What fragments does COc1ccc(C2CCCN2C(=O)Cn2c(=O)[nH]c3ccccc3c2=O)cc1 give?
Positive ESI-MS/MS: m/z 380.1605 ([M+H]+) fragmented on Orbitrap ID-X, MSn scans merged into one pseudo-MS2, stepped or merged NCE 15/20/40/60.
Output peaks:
Peak m/z	I(rel)	Ion
70.065	0.26	C4H8N+
90.034	0.53	C6H4N+
91.054	0.18	C7H7+
121.065	0.20	C8H9O+
146.024	1.00	C8H4NO2+
146.073	0.13	C10H10O+
161.096	0.85	C11H13O+
163.050	0.39	C8H7N2O2+
175.050	0.26	C9H7N2O2+
178.123	0.51	C11H16NO+
203.045	0.49	C10H7N2O3+
380.161	0.12	C21H22N3O4+
